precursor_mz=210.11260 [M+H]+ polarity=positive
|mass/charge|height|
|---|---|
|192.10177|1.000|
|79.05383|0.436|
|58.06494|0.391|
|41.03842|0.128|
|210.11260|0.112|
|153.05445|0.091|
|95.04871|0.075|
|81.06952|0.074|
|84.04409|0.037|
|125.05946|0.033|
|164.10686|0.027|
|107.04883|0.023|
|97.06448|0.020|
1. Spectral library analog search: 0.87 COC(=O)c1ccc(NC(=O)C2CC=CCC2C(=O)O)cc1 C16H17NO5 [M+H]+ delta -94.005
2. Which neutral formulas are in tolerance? C11H15NO3 (+0.6 ppm), C9H17F2NS (+1.7 ppm), C8H16FNO4 (-4.8 ppm); 4 CHNOPSFCl formulas within 5 ppm
3. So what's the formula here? C11H15NO3
4. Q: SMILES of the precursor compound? O=C(O)C1CC=CCC1C(=O)NC1CC1
5. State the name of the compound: 6-(cyclopropylcarbamoyl)cyclohex-3-ene-1-carboxylic Acid
6. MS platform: Orbitrap ID-X
7. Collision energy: NCE 15/20/60 merged
